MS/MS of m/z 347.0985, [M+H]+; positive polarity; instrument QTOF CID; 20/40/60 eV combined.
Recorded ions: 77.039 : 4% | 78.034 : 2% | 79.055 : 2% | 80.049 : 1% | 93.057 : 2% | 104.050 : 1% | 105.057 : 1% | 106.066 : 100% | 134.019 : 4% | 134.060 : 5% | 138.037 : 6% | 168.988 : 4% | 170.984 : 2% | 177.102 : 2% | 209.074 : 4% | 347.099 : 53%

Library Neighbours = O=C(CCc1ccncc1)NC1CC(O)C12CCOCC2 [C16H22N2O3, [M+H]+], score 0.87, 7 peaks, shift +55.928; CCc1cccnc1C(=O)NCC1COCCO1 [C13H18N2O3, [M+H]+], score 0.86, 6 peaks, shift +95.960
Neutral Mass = 346.0907
Formula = C18H19ClN2OS
Smiles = O=C(CCc1ccncc1)N1CCSCC1c1ccc(Cl)cc1
